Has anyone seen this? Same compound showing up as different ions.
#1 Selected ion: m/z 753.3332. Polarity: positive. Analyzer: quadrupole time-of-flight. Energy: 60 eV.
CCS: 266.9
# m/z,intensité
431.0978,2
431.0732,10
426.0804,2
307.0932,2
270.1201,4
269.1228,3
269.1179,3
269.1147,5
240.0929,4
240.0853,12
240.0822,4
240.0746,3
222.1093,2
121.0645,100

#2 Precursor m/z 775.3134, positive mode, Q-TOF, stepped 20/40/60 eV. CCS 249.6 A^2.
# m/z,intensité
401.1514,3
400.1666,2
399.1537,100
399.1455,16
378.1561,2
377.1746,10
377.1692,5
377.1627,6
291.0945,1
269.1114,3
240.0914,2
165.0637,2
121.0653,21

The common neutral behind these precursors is 376.1630 from 753.3332 as [2M+H]+; 376.1621 from 775.3134 as [2M+Na]+.
{"formula": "C19H24N2O6", "fragments": "from the [2M+Na]+ precursor, 399.1537 C19H24N2NaO6+, 121.0653 C8H9O+", "smiles": "COc1ccc(CN2CC(C(=O)N3CCOC(CC(=O)O)C3)CC2=O)cc1"}
